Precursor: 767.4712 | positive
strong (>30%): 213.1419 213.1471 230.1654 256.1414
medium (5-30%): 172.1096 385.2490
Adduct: [2M+H]+
Neutral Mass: 383.2321
Formula: C21H29N5O2
Smiles: C(NC(=O)NCC1CN(C(C)=O)C1)(c1nc2ccccc2[nH]1)C1CCCCC1
Instrument: Bruker timsTOF Pro 2
Collision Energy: 60 eV
Ccs: 264.9
